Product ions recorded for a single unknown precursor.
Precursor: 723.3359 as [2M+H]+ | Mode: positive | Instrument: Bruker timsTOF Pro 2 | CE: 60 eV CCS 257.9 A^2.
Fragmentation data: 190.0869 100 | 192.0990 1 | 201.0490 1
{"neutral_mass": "361.1638", "formula": "C18H23N3O5", "rdbe": "9", "groups": "ester; amide; imide; aniline nitrogen; urea; benzene ring; morpholine", "name": "1-[(cyclopropylcarbamoyl)amino]-1-oxopropan-2-yl 4-(morpholin-4-yl)benzoate", "smiles": "CC(OC(=O)c1ccc(N2CCOCC2)cc1)C(=O)NC(=O)NC1CC1"}
